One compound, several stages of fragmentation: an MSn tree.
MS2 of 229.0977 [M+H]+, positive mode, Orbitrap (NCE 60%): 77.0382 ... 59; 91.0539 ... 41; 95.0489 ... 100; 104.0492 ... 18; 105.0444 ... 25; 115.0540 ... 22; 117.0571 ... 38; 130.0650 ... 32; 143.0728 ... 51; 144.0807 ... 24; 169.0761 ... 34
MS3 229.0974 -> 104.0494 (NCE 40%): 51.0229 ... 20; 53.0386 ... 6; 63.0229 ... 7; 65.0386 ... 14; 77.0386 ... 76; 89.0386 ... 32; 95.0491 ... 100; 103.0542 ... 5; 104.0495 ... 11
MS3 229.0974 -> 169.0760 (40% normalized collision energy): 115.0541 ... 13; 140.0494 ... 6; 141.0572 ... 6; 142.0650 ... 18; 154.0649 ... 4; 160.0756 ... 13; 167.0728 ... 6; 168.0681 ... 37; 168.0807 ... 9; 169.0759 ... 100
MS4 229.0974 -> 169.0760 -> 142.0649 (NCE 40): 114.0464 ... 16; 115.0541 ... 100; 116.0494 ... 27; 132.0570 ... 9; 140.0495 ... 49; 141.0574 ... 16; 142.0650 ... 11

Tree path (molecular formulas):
C13H13N2O2+ -(C2H4O2)-> C11H9N2+ -(CHN)-> C10H8N+
Formula	C13H12N2O2
Smiles	O=C(O)c1cnn(-c2ccccc2)c1C1CC1
